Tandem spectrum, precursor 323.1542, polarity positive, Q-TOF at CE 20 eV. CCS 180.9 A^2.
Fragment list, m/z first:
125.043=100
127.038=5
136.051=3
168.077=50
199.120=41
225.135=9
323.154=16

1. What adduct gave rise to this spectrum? [M+H]+
2. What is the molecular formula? C15H22N4O2S
3. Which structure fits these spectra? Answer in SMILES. COCCn1cc(NC(=O)N(C)C(C)c2ccc(C)s2)cn1
